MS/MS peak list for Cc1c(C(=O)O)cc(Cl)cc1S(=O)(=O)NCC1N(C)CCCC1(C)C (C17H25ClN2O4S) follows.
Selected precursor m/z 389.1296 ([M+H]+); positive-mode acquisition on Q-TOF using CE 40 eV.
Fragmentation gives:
**S above 30% of base peak** 126.129 140.144 169.006 232.968 261.994 389.131
**M 5-30%** 97.102 109.102 113.016 128.144 141.011 214.957
**W below 5%** 98.097 111.105 125.120 197.012
CCS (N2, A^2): 190.9
